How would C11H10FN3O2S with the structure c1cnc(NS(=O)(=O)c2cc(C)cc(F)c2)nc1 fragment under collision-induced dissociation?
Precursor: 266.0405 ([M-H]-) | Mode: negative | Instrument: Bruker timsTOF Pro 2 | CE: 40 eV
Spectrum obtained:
94.0415 <100.0> 92.0262 <53.6> 202.0785 <53.1> 124.0571 <34.2> 175.0683 <10.9> 77.0150 <5.6> 149.0516 <4.9> 93.0358 <2.6>
Ion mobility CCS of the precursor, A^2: 155.5
